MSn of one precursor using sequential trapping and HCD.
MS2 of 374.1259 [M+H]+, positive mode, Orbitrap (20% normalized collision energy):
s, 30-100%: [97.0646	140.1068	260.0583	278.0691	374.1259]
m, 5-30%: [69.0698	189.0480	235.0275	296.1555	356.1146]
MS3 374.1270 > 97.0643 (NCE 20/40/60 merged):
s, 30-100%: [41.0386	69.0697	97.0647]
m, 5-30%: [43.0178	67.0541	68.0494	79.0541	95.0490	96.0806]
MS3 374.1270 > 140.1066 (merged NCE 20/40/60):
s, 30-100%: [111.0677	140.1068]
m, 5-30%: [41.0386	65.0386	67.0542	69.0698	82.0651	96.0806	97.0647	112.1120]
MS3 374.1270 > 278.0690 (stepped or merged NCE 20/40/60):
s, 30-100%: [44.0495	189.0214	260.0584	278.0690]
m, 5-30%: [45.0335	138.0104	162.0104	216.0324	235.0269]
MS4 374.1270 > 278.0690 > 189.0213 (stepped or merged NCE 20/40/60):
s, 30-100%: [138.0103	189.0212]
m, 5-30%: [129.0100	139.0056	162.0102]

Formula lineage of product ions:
C19H21ClN3O3+ -(C13H12ClN3O2)-> C6H9O+
C19H21ClN3O3+ -(C11H7ClN2O2)-> C8H14NO+
C19H21ClN3O3+ -(C6H8O)-> C13H13ClN3O2+ -(C3H7NO2)-> C10H6ClN2+
{"formula": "C19H20ClN3O3", "smiles": "O=C(c1ccnc(-c2ccc(Cl)cc2)n1)N1CCOC2(CCOCC2)C1"}
